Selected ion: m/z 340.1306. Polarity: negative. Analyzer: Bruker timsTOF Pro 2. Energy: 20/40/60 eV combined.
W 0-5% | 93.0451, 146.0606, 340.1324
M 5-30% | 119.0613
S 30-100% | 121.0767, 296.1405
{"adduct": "[M-H]-", "formula": "C18H19N3O4", "fragments": "296.1405 C17H18N3O2-; 121.0767 C7H9N2-; 119.0613 C7H7N2-; 93.0451 C5H5N2-", "neutral_losses": "CO2 (carbon dioxide) to 296.1405", "smiles": "O=C(NC(C(=O)O)c1ccc2c(c1)CCO2)c1cnn2c1CCCC2"}
